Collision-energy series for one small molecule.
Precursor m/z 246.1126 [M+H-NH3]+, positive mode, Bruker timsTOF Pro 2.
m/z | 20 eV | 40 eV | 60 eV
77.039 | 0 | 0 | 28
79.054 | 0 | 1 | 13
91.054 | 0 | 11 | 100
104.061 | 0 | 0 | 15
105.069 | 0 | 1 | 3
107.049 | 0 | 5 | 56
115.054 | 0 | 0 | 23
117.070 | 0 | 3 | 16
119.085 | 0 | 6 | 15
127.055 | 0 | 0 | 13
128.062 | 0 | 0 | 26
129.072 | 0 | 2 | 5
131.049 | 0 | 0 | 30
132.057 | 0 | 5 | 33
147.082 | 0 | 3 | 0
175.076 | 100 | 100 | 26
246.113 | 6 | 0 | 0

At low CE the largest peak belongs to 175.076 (C11H11O2+); by high CE, 91.054 (C7H7+) is largest.
{"fragments": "175.076 C11H11O2+; 132.057 C9H8O+; 131.049 C9H7O+; 128.062 C10H8+; 127.055 C10H7+; 119.085 C9H11+; 117.070 C9H9+; 115.054 C9H7+", "formula": "C14H18N2O3", "smiles": "CN(CC(N)=O)C(=O)c1cc2c(cc1O)CCCC2"}
